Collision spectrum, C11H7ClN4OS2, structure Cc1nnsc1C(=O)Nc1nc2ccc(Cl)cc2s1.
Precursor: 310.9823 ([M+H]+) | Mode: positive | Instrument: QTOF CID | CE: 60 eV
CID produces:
Big peaks: 101.018 148.993 182.978 183.963 210.973. Mid-size peaks: 147.002 176.004.
CCS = 167.5
